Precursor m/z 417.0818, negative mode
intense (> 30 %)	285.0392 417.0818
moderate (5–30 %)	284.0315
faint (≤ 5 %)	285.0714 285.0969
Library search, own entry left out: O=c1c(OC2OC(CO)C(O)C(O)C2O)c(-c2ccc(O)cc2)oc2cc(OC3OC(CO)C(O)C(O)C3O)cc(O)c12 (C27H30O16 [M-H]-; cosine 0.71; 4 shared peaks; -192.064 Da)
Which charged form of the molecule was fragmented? [M-H]-
MolecularFormula: C20H18O10
Identify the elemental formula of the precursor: C20H17O10-
What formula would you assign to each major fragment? 285.0392 C15H9O6-; 284.0315 C15H8O6-
Biosynthetic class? Shikimates and Phenylpropanoids; Flavonoids
Connectivity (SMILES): O=c1c(OC2OC(CO)C(O)C2O)c(-c2ccc(O)cc2)oc2cc(O)cc(O)c12
Chemical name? Juglanin
Reported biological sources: Rosa gallica, Polygonum aviculare, Phlebodium decumanum, among others
Which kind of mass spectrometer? Orbitrap ID-X
Collision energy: 20% (normalized)
